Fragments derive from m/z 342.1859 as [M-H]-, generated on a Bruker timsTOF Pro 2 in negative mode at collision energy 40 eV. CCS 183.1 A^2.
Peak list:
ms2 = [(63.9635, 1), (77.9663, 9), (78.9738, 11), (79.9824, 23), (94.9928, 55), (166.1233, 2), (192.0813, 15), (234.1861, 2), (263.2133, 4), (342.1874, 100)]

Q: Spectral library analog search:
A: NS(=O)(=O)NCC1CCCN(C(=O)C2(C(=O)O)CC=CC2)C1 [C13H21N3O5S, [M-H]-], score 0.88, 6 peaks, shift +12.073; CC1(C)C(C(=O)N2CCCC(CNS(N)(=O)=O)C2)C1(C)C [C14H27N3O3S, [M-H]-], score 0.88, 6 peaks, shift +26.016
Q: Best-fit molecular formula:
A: C16H29N3O3S
Q: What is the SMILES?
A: NS(=O)(=O)NCC1CCCN(C(=O)C2CC2C2CCCCC2)C1
